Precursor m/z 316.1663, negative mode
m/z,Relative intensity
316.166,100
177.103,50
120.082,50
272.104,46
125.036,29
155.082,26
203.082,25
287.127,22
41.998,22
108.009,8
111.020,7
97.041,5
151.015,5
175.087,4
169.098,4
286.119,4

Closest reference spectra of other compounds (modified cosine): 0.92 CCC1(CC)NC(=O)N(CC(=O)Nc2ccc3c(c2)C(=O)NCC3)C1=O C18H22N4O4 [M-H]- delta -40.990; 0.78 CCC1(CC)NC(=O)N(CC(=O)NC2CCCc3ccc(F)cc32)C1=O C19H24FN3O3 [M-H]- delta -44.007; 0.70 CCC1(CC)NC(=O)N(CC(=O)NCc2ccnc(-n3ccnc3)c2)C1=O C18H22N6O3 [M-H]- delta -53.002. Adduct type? [M-H]-. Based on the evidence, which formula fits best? C17H23N3O3. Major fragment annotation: 287.127 C15H17N3O3-; 272.104 C14H14N3O3-; 203.082 C11H11N2O2-; 177.103 C10H13N2O-; 155.082 C7H11N2O2-; 125.036 C5H5N2O2-; 120.082 C8H10N-; 41.998 CNO-. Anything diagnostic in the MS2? 41.998 = cyanate. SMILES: CCC1(CC)NC(=O)N(CC(=O)Nc2cc(C)cc(C)c2)C1=O. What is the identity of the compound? 2-(4,4-diethyl-2,5-dioxoimidazolidin-1-yl)-N-(3,5-dimethylphenyl)acetamide. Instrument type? Orbitrap ID-X, MSn scans merged into one pseudo-MS2. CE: stepped or merged NCE 20/40/45/60.
